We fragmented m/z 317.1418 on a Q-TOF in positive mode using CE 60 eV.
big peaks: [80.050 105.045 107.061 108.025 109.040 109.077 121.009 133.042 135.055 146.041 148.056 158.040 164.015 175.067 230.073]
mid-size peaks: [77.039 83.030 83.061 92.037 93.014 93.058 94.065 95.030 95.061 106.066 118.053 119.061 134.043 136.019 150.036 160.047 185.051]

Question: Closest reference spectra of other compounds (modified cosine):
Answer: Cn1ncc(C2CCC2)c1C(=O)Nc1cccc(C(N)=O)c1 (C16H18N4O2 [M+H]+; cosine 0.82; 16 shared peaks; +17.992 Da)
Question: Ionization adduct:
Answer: [M+H]+
Question: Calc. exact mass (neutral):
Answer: 316.1336
Question: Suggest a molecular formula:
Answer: C16H17FN4O2
Question: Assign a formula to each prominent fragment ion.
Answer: 230.073 C12H9FN3O+, 164.015 C8H3FNO2+, 135.055 C7H7N2O+, 108.025 C6H3FN+, 105.045 C6H5N2+
Question: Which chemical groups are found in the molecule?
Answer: amide, benzene ring, pyrazole, aryl fluoride
Question: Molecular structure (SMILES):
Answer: Cn1ncc(C2CCC2)c1C(=O)Nc1ccc(F)c(C(N)=O)c1
